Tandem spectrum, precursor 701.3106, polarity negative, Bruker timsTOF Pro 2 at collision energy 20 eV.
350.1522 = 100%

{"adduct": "[2M-H]-", "formula": "C17H22FN3O4"}
